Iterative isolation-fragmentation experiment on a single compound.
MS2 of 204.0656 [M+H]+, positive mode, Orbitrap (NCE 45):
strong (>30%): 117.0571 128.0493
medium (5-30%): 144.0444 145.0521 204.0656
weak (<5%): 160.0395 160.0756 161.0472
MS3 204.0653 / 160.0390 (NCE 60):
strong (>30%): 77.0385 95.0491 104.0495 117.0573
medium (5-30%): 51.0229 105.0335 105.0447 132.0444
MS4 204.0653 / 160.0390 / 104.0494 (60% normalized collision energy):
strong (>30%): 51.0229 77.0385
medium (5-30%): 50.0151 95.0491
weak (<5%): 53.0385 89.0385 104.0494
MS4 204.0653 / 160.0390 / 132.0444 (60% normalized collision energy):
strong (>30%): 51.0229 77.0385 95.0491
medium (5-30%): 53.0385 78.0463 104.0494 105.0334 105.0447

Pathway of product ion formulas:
C11H10NO3+, minus C2H4O gives C9H6NO2+, minus C2O2 gives C7H6N+
C11H10NO3+, minus C2H4O gives C9H6NO2+, minus CO gives C8H6NO+
- Formula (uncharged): C11H9NO3
- Top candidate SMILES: COc1cnc2ccccc2c1C(=O)O
